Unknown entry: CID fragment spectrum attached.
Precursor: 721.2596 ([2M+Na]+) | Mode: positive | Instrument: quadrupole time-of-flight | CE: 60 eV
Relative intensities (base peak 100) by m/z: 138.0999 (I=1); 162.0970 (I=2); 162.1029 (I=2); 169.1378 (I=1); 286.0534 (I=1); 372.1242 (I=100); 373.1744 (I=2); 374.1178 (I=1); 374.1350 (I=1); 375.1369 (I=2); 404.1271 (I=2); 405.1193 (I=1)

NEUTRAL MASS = 349.1350
PRECURSOR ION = C32H34F4N10NaO4+
FRAGMENTS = 372.1242 C16H17F2N5NaO2+
FORMULA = C16H17F2N5O2
RDBE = 10
GROUPS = amide; pyridine; piperidine
SMILES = O=C(Nc1ncccc1OC(F)F)C1CCN(c2cnccn2)CC1
